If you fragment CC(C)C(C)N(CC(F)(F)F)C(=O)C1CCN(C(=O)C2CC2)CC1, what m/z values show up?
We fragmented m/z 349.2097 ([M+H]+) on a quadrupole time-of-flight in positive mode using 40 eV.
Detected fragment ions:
69.0337	11
84.0811	27
94.0655	4
112.0763	100
152.1079	5
211.1065	15
281.1839	10
